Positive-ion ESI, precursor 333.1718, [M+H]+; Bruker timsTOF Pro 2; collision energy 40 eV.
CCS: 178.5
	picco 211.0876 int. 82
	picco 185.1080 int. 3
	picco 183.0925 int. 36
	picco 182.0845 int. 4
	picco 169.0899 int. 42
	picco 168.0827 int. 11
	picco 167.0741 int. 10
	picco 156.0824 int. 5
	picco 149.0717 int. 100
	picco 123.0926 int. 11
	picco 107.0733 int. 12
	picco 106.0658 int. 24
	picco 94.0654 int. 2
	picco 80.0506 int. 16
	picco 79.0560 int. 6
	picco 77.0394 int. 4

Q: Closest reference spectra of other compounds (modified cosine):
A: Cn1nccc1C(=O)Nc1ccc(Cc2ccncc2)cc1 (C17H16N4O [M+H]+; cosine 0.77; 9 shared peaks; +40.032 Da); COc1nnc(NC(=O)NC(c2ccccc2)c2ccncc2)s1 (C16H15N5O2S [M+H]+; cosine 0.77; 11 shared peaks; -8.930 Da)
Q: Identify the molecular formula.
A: C20H20N4O
Q: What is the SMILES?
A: c1cc(C(NC(=O)NCc2ccc(C)nc2)c2ccccc2)ccn1
